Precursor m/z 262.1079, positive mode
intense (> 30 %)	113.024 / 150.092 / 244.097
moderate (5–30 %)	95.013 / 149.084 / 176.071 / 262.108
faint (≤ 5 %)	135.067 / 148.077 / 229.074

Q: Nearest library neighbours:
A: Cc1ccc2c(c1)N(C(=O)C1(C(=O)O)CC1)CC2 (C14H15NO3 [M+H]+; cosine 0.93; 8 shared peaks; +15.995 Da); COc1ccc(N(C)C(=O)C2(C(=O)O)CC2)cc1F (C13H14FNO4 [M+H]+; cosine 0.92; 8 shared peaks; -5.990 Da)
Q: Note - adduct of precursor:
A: [M+H]+
Q: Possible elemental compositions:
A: C6H17ClFN5O3 (+0.9 ppm), C14H15NO4 (+2.0 ppm), C9H16ClN5O2 (+5.3 ppm), C12H12FN5O (-7.5 ppm); 17 CHNOPSFCl formulas within 10 ppm
Q: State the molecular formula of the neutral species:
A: C14H15NO4
Q: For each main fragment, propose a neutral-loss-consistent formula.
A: 244.097 C14H14NO3+; 150.092 C9H12NO+; 113.024 C5H5O3+
Q: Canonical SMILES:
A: COc1ccc2c(c1)CCN2C(=O)C1(C(=O)O)CC1
Q: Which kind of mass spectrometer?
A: Bruker timsTOF Pro 2
Q: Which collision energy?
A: 20 eV
Q: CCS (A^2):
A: 157.5
